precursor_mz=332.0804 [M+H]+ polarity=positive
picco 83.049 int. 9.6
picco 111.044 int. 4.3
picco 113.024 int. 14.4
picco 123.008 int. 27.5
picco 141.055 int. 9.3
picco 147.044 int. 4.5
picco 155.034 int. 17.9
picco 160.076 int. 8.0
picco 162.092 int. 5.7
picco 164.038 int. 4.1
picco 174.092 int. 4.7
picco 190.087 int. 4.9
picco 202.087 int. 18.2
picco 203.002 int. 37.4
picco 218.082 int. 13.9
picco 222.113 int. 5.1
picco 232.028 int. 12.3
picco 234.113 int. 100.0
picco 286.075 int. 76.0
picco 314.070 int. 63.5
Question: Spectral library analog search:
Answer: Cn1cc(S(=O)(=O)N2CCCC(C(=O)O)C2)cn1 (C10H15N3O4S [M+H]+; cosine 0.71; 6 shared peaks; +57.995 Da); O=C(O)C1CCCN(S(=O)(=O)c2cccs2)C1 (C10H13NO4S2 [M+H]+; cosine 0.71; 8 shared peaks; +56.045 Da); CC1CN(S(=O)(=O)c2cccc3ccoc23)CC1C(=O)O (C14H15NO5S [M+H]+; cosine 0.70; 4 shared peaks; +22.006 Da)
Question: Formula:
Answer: C13H17NO7S
Question: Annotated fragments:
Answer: 314.070 C13H16NO6S+, 286.075 C12H16NO5S+, 232.028 C8H10NO5S+, 203.002 C7H7O5S+, 123.008 C6H3O3+
Question: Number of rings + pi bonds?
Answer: 6
Question: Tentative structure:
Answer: COC(=O)c1cc(S(=O)(=O)N2CCCC(C(=O)O)C2)oc1C
Question: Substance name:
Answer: (3R)-1-{[4-(methoxycarbonyl)-5-methylfuran-2-yl]sulfonyl}piperidine-3-carboxylic acid
Question: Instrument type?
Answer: Bruker timsTOF Pro 2
Question: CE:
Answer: stepped 20/40/60 eV
Question: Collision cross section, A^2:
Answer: 172.0
